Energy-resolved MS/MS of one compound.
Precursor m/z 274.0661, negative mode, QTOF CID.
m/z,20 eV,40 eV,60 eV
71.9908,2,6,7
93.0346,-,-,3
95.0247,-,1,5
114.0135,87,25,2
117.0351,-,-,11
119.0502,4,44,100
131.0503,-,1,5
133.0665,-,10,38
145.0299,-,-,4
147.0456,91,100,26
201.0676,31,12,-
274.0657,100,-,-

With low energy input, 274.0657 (C13H12N3O2S-) is the prominent product ion; with high energy input, 119.0502 (C8H7O-) is.
{"adduct": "[M-H]-", "fragments": "147.0456 C9H7O2-; 133.0665 C9H9O-; 119.0502 C8H7O-; 117.0351 C8H5O-; 114.0135 C3H4N3S-", "formula": "C13H13N3O2S", "name": "N-(3-methyl-1,2,4-thiadiazol-5-yl)-3,4-dihydro-2H-1-benzopyran-3-carboxamide", "smiles": "c12ccccc1CC(C(=O)Nc1nc(C)ns1)CO2"}
